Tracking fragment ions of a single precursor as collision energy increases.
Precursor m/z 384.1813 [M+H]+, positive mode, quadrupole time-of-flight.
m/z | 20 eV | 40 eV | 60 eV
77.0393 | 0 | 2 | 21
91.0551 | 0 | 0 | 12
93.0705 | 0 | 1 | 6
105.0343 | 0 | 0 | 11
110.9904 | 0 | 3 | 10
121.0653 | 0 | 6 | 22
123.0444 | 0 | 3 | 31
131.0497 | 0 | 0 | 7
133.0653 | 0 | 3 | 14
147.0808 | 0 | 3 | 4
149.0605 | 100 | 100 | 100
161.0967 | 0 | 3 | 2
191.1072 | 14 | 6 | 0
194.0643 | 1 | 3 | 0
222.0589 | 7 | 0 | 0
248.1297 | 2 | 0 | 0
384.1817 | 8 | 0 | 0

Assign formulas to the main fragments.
191.1072 C12H15O2+, 149.0605 C9H9O2+, 133.0653 C9H9O+, 123.0444 C7H7O2+, 121.0653 C8H9O+, 105.0343 C7H5O+, 91.0551 C7H7+, 77.0393 C6H5+
Best-fit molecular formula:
C22H25NO5
What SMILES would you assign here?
COc1ccc(C2(C(=O)NCc3ccc4c(c3)OCCO4)CCOCC2)cc1
